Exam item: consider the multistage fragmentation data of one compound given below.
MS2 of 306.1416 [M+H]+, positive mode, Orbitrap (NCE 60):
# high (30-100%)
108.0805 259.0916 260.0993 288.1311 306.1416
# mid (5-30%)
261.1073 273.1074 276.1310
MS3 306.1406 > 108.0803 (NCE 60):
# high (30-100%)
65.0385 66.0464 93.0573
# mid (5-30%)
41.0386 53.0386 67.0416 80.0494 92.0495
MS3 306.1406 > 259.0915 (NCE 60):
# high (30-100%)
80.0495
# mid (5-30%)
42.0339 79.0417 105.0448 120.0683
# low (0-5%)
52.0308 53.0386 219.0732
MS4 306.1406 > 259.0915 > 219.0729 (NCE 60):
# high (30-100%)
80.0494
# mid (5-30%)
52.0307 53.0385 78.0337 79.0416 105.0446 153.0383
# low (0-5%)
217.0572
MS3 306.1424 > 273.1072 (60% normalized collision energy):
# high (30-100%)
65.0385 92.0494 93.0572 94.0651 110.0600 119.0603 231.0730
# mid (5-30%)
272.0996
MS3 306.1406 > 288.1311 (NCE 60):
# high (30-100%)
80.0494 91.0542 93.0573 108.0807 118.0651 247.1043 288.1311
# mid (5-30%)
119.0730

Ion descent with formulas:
C16H18F2N3O+ -(C2H7O)-> C14H11F2N3+ -(C2H2N)-> C12H9F2N2+
C16H18F2N3O+ -(CH5O)-> C15H13F2N3+
C16H18F2N3O+ -(H2O)-> C16H16F2N3+
Which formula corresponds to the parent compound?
C16H17F2N3O
What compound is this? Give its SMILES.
Cc1nc(Nc2ccc(F)cc2F)cc(C2CCOCC2)n1
